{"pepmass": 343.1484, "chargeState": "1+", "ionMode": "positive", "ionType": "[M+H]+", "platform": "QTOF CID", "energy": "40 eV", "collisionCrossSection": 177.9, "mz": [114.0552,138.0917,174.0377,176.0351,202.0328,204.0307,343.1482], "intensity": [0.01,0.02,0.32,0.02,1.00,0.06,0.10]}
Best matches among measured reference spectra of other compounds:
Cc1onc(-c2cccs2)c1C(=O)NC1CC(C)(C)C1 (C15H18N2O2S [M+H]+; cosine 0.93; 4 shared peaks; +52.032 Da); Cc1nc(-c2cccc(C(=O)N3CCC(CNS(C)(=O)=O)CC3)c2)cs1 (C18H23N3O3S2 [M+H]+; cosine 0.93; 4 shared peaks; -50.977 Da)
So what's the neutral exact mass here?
342.1402
Based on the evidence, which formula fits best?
C19H22N2O2S
Fragmentation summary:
202.0328 C11H8NOS+, 174.0377 C10H8NS+
Predicted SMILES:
Cc1nc(-c2cccc(C(=O)N3CCC4(CCCOC4)C3)c2)cs1
